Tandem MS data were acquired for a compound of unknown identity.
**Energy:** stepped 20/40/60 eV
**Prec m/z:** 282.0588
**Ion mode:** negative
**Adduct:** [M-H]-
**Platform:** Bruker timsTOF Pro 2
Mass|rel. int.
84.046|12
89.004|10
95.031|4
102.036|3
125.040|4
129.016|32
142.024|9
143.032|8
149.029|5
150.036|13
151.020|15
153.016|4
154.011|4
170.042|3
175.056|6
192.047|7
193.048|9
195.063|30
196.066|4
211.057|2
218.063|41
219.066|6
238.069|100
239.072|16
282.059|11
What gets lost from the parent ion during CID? CO2 (carbon dioxide) to 238.069. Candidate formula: C13H11F2NO4. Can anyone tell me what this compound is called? 1-[(4,6-difluoro-2,3-dihydro-1-benzofuran-3-yl)carbamoyl]cyclopropane-1-carboxylic acid. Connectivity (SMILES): O=C(O)C1(C(=O)NC2COc3cc(F)cc(F)c32)CC1.
